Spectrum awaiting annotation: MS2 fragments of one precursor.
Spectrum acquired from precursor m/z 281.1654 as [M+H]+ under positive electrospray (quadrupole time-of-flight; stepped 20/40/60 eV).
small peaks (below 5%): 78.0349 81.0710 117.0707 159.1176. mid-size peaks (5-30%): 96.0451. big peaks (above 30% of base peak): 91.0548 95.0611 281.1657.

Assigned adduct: [M+H]+. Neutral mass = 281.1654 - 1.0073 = 280.1581 Da.
14 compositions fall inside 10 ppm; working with C18H20N2O (+2.0 ppm; RDBE 10).
Interpretation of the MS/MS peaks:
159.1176 C12H15+, loss of C6H6N2O
96.0451 C5H6NO+, loss of C13H15N
95.0611 C5H7N2+, loss of C13H14O
91.0548 C7H7+, loss of C11H14N2O; benzyl/tropylium
78.0349 C5H4N+, loss of C13H17NO
Fragmentation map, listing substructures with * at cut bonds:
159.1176 *C1CCCC1Cc1ccccc1
95.0611 *Nc1ccncc1
91.0548 *Cc1ccccc1
78.0349 *c1ccncc1
The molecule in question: 2-benzyl-N-(pyridin-4-yl)cyclopentane-1-carboxamide (C18H20N2O), SMILES O=C(Nc1ccncc1)C1CCCC1Cc1ccccc1.
